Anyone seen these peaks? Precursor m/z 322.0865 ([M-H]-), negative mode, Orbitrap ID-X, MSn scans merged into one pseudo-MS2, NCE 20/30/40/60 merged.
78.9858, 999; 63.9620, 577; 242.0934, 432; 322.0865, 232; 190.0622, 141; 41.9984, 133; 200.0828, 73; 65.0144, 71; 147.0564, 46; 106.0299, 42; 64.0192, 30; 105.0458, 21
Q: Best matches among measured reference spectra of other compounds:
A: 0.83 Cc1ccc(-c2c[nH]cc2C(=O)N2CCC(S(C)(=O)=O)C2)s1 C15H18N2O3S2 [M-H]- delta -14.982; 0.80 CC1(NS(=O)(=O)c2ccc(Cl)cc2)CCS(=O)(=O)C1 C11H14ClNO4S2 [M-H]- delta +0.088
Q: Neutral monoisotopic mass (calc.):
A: 323.0940
Q: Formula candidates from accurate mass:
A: C14H17N3O4S (-0.6 ppm), C11H21ClF3NO2S (+1.3 ppm), C7H20ClFN5O4P (+3.8 ppm); 35 CHNOPSFCl formulas within 5 ppm
Q: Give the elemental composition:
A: C14H17N3O4S
Q: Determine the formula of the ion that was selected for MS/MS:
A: C14H16N3O4S-
Q: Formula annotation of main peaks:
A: 242.0934 C13H12N3O2-, 190.0622 C9H8N3O2-, 78.9858 CH3O2S-, 63.9620 O2S-, 41.9984 CNO-
Q: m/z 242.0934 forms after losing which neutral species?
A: CH4O2S
Q: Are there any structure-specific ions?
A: 41.9984 = cyanate
Q: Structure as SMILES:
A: Cc1ccc(-c2cc(C(=O)N3CCC(S(C)(=O)=O)C3)n[nH]2)o1
